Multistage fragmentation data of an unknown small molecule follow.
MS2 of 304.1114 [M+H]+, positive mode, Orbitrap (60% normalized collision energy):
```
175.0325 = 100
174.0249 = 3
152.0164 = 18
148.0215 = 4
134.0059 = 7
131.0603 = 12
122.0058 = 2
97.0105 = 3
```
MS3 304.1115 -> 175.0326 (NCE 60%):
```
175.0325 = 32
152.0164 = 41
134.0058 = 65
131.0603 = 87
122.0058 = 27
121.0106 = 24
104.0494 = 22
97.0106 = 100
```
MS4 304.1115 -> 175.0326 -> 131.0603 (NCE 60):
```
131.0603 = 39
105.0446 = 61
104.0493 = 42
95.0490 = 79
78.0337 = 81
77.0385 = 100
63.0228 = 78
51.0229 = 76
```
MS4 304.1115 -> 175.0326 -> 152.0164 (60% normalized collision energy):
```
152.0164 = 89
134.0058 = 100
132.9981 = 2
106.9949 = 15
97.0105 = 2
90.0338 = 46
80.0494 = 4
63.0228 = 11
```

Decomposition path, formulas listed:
C15H18N3O2S+ -(C6H11NO2)-> C9H7N2S+ -(CS)-> C8H7N2+
FORMULA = C15H17N3O2S
SMILES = O=C(NCc1nccnc1-c1ccsc1)OC1CCCC1
